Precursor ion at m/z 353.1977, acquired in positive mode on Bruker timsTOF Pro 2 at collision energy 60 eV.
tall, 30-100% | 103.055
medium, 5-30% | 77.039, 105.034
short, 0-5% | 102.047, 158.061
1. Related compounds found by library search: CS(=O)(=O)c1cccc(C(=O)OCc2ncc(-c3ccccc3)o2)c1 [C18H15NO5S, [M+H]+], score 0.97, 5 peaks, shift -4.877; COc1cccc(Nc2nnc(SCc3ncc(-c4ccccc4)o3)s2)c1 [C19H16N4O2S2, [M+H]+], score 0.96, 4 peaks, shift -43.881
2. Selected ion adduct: [M+H]+
3. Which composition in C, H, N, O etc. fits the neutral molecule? C20H24N4O2
4. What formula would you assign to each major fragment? 77.039 C6H5+
5. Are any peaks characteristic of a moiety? 77.039 = phenyl
6. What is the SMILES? Cc1nn(Cc2ncc(-c3ccccc3)o2)c(C)c1C1COCCN1C
